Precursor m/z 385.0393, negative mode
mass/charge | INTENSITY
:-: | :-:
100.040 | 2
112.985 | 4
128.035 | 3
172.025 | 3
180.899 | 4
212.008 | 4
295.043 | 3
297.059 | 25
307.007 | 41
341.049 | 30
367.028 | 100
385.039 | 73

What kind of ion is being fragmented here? [M-H]-. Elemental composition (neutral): C15H19BrN2O5. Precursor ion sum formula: C15H18BrN2O5-. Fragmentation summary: 367.028 C15H16BrN2O4-; 341.049 C14H18BrN2O3-; 307.007 C13H12BrN2O2-; 297.059 C13H18BrN2O-; 212.008 C9H11BrN-. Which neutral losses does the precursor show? H2O (water) to 367.028; CO2 (carbon dioxide) to 341.049. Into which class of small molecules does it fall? Carboxylic acids and derivatives / Amino acids, peptides, and analogues. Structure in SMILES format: Cc1cc(C)c(NC(=O)CN(CC(=O)O)CC(=O)O)c(C)c1Br. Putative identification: Mebrofenin. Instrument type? Orbitrap ID-X. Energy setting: NCE 20.
